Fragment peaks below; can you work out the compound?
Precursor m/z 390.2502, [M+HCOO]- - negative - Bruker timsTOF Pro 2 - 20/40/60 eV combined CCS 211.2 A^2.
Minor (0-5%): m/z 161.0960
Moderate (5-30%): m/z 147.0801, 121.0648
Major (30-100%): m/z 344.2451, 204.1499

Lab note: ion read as [M+HCOO]-, so M = 390.2502 - 44.9982 = 345.2520 Da.
formula_candidates=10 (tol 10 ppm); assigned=C19H31N5O; error=-2.5 ppm; rdbe=7
With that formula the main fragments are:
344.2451 C19H30N5O-, loss of formic acid from the adduct (CH2O2)
204.1499 C12H18N3-, loss of C8H14N2O3
Pieces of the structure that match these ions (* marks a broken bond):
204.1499 *Nc1cnc(N2CCCCC2C)c(C)c1
The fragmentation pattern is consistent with Cc1cc(NC(=O)NCC2CCCNC2)cnc1N1CCCCC1C, formula C19H31N5O.
